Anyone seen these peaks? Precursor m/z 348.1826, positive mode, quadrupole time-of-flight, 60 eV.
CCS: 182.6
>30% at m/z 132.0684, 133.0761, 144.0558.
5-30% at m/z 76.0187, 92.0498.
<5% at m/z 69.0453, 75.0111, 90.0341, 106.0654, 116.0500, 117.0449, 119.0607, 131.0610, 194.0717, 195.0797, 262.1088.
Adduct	[M+H]+
Neutral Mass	347.1746
Precursor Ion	C20H22N5O+
Formula	C20H21N5O
Rdbe	13
Groups	amide; aniline nitrogen; benzene ring; pyridine; pyrazole
Name	3-(propan-2-yl)-1-[4-(1H-pyrazol-1-yl)pyridine-2-carbonyl]-1,2,3,4-tetrahydroquinoxaline
Smiles	n1(-c2ccnc(C(=O)N3CC(C(C)C)Nc4ccccc43)c2)cccn1
